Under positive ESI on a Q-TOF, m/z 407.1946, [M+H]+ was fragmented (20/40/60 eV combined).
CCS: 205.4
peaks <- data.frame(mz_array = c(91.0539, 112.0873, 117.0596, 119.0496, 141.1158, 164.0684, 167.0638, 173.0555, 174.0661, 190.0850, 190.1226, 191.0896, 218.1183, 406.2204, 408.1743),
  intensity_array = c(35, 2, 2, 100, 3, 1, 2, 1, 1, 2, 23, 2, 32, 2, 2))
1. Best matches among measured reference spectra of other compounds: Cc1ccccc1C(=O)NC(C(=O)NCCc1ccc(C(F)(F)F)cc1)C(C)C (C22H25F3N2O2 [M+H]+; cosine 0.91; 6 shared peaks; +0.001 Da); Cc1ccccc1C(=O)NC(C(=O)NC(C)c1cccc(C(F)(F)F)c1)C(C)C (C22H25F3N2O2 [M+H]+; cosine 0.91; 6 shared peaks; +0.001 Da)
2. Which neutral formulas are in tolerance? C22H25F3N2O2 (+1.3 ppm), C12H23F5N8O2 (+2.2 ppm), C14H33Cl2FN6S (+6.1 ppm); 117 CHNOPSFCl formulas within 10 ppm
3. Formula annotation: C22H25F3N2O2
4. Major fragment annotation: 218.1183 C13H16NO2+, 190.1226 C12H16NO+, 119.0496 C8H7O+, 91.0539 C7H7+
5. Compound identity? 3-methyl-2-[(2-methylphenyl)formamido]-N-{1-[4-(trifluoromethyl)phenyl]ethyl}butanamide
6. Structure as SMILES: Cc1ccccc1C(=O)NC(C(=O)NC(C)c1ccc(C(F)(F)F)cc1)C(C)C
